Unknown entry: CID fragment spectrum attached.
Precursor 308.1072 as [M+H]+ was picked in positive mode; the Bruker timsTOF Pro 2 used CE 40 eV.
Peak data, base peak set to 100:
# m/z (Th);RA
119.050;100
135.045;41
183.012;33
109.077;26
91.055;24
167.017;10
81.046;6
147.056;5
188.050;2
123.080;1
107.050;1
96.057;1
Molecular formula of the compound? C14H17N3O3S. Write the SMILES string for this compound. O=S(=O)(NCCCn1cccn1)c1ccc2c(c1)CCO2.
